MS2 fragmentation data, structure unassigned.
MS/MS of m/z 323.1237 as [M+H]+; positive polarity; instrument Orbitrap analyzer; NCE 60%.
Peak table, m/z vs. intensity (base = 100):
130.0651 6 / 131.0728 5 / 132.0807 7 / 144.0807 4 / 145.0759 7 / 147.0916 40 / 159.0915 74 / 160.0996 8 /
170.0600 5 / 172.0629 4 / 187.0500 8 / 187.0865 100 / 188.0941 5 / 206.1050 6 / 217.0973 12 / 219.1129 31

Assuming [M+H]+, subtracting the adduct gives 323.1237 - 1.0073 = 322.1164 Da for the neutral.
How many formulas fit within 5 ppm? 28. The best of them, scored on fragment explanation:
C15H18N2O6 -0.2 ppm, 100%
C7H21F2N6O2PS +3.7 ppm, 97%
C16H19FN2O2S +4.0 ppm, 100%
C16H14N6O2 -4.3 ppm, 100%
Coverage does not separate C15H18N2O6 from C16H14N6O2; the formula is C15H18N2O6 (-0.2 ppm, RDBE 8).
Major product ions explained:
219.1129 C12H15N2O2+, loss of C3H4O4
217.0973 C12H13N2O2+, loss of C3H6O4
187.0865 C11H11N2O+, loss of C4H8O5
159.0915 C10H11N2+, loss of C5H8O6
147.0916 C9H11N2+, loss of C6H8O6
Cleavage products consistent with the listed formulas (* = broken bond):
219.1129 *COCC(=O)Nc1ccc2c(c1)CCCN2*
187.0865 *CC(=O)Nc1ccc2c(c1)CCCN2*
147.0916 *Nc1ccc2c(c1)CCCN2*
Answer: (2-{[1-(methoxycarbonyl)-1,2,3,4-tetrahydroquinolin-6-yl]amino}-2-oxoethoxy)acetic acid; C15H18N2O6; COC(=O)N1CCCc2cc(NC(=O)COCC(=O)O)ccc21
